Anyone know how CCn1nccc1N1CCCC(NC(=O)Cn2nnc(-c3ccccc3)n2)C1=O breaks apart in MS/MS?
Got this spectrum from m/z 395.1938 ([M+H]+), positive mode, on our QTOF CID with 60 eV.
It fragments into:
[77.0393,10%]
[94.0405,15%]
[96.0563,22%]
[104.0500,33%]
[105.0339,8%]
[110.0354,8%]
[122.0718,16%]
[124.0877,21%]
[134.0717,9%]
[136.0874,100%]
[150.1033,13%]
[151.0990,24%]
[164.1190,49%]
[179.0933,7%]
[191.0932,10%]
[207.1249,7%]
CCS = 196.2
